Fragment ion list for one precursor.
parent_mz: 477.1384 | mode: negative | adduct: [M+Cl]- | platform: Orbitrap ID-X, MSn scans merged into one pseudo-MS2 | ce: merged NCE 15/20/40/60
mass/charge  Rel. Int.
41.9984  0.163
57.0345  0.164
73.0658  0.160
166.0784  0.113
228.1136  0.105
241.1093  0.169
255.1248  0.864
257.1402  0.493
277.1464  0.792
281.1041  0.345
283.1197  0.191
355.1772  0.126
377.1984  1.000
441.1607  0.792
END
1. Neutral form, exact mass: 442.1686
2. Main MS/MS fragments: 441.1607 C19H26FN4O5S-; 377.1984 C19H26FN4O3-; 255.1248 C14H15N4O-
3. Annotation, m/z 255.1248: C14H15N4O-
4. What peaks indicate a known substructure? 41.9984 = cyanate
5. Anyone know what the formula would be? C19H27FN4O5S
6. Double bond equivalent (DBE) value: 8
7. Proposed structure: CN1c2cc(F)c(NC(=O)C3CCCN(C(=O)OC(C)(C)C)C3)cc2N(C)S1(=O)=O
